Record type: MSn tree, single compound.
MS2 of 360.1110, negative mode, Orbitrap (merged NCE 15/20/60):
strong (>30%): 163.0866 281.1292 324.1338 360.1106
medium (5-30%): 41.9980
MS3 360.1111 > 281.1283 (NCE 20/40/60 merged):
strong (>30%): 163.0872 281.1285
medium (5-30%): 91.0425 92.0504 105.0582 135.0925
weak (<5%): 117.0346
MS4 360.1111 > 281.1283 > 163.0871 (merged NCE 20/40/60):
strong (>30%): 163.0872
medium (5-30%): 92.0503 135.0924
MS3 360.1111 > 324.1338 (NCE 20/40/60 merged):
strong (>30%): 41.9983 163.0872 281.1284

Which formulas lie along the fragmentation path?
C18H19ClN3O3- -(CH2ClNO)-> C17H17N2O2- -(C8H6O)-> C9H11N2O-
C18H19ClN3O3- -(ClH)-> C18H18N3O3-
Anyone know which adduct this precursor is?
[M+Cl]-
Anyone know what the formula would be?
C18H19N3O3
Proposed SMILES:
CN(C)C(=O)c1cccc(NC(=O)NC2COc3ccccc32)c1
